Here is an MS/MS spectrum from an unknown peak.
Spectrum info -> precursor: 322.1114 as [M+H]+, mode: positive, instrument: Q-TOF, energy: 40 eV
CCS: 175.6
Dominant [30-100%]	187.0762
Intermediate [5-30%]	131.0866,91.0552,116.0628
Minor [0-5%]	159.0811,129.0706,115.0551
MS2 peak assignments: 187.0762 C12H11O2+, 131.0866 C10H11+, 116.0628 C9H8+. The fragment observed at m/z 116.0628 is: C9H8+. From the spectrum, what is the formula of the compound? C16H19NO4S. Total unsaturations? 8. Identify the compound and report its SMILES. Cc1ccc(C)c2c(C)c(C(=O)N3CC(S(C)(=O)=O)C3)oc12.
